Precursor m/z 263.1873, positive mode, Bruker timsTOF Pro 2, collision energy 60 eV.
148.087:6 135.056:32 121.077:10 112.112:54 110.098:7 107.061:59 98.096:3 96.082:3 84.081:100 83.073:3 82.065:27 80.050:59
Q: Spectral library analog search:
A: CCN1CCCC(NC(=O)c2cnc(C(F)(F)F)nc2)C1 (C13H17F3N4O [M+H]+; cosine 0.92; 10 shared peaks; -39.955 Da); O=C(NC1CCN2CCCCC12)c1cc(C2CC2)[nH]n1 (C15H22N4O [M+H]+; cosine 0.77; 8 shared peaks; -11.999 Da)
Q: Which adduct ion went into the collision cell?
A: [M+H]+
Q: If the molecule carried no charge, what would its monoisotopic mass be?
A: 262.1794
Q: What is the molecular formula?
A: C14H22N4O
Q: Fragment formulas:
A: 135.056 C7H7N2O+, 112.112 C7H14N+, 107.061 C6H7N2+, 84.081 C5H10N+, 80.050 C5H6N+
Q: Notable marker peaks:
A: 84.081 = tetrahydropyridinium (piperidine type)
Q: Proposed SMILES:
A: c1(C)nc(C)ncc1C(=O)NC1CCCN(CC)C1
Q: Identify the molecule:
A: N-(1-ethylpiperidin-3-yl)-2,4-dimethylpyrimidine-5-carboxamide
